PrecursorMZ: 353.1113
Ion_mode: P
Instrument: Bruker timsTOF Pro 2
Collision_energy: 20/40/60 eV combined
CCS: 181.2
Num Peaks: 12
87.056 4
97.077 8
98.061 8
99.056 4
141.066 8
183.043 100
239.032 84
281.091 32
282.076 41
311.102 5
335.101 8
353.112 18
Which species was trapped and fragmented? [M+H]+. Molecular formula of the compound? C17H15F3N2O3. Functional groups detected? amide; lactam; benzene ring; furan; trifluoromethyl. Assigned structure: O=C1CCN(C(=O)c2ccc(-c3cccc(C(F)(F)F)c3)o2)CCN1. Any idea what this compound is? 1-{5-[3-(trifluoromethyl)phenyl]furan-2-carbonyl}-1,4-diazepan-5-one.
